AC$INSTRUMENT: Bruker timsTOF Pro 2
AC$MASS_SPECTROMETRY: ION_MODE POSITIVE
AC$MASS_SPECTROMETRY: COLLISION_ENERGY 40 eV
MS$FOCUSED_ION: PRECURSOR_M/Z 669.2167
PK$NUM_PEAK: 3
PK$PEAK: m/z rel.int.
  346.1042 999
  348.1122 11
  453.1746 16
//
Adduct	[2M+Na]+
Neutral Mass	323.1133
Formula	C17H16F3NO2
